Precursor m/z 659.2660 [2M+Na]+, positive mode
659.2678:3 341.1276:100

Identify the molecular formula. C17H19FN2O3
Precursor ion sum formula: C34H38F2N4NaO6+
Which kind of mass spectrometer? Bruker timsTOF Pro 2
Collision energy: 20 eV
Collision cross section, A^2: 245.2
